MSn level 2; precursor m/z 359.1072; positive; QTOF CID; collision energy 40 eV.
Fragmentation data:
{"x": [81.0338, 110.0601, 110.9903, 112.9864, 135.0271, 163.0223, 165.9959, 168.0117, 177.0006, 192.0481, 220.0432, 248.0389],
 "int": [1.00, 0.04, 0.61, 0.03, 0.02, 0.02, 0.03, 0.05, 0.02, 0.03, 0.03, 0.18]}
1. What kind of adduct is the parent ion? [M+H]+
2. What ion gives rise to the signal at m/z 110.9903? C5H3OS+
3. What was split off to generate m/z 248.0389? C6H9NO
4. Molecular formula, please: C18H18N2O4S
5. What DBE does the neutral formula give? 11
6. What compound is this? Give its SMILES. CN(Cc1ccco1)C(=O)c1ccc(C(=O)N(C)Cc2ccco2)s1
